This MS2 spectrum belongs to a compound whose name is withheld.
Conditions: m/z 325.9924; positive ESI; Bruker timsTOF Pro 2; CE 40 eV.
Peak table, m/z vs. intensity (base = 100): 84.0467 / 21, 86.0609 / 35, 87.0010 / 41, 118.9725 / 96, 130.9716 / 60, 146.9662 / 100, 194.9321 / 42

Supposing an [M+H]+ ion, M works out to 325.9924 - 1.0073 = 324.9851 Da.
Of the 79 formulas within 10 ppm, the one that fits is C10H12ClNO5S2 (+1.8 ppm, RDBE 5).
My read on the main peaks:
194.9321 C5H4ClO2S2+, loss of C5H9NO3
130.9716 C5H4ClS+, loss of C5H9NO5S
118.9725 C4H4ClS+, loss of C6H9NO5S
86.0609 C4H8NO+, loss of C6H5ClO4S2
Fragment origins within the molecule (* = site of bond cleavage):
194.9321 *S(=O)(=O)c1cc(C)c(Cl)s1
130.9716 *c1cc(C)c(Cl)s1
118.9725 *c1cc(*)c(Cl)s1
86.0609 *C1CN(*)CCO1
Annotated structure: 4-[(5-chloro-4-methylthiophen-2-yl)sulfonyl]morpholine-2-carboxylic acid (C10H12ClNO5S2), Cc1cc(S(=O)(=O)N2CCOC(C(=O)O)C2)sc1Cl
